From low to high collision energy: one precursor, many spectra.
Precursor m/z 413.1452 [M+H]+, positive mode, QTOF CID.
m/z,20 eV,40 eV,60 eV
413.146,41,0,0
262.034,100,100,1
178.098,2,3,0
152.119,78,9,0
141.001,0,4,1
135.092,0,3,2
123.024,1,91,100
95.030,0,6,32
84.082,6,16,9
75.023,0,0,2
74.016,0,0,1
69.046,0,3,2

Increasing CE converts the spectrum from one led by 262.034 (C13H9FNO2S+) to one led by 123.024 (C7H4FO+).
1. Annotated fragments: 262.034 C13H9FNO2S+; 152.119 C8H14N3+; 123.024 C7H4FO+; 95.030 C6H4F+; 84.082 C5H10N+
2. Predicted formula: C21H21FN4O2S
3. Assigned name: 3-fluoro-N-{5-[2-(1H-imidazol-2-yl)piperidine-1-carbonyl]-4-methylthiophen-2-yl}benzamide
4. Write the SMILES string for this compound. Cc1cc(NC(=O)c2cccc(F)c2)sc1C(=O)N1CCCCC1c1ncc[nH]1
